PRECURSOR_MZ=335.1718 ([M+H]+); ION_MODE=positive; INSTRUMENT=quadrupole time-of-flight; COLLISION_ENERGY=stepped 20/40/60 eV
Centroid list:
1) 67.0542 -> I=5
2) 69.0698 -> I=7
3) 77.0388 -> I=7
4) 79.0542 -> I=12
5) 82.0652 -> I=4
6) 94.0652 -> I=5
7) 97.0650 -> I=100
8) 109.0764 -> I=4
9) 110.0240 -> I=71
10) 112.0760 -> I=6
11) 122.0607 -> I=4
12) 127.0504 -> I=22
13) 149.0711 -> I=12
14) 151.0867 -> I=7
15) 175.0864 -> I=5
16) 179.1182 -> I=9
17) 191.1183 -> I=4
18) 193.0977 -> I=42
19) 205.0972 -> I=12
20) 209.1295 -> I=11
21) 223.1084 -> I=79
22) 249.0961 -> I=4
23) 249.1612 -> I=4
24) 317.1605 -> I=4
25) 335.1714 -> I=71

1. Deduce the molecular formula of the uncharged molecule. C16H22N4O4
2. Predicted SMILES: Cc1cc(C(=O)NC(c2nc(C(C)C)no2)C2CCOCC2)no1
